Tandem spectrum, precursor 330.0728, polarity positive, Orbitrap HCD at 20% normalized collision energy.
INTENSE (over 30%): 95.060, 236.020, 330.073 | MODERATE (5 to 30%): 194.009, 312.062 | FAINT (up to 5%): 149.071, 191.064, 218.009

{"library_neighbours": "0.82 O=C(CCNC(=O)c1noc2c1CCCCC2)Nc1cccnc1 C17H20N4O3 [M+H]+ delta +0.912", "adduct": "[M+H]+", "formula": "C16H15N3OS2", "fragments": "236.020 C11H10NOS2+, 194.009 C9H8NS2+, 95.060 C5H7N2+", "rdbe": "11", "smiles": "Cc1nc(-c2cccs2)c(CCC(=O)Nc2ccccn2)s1"}
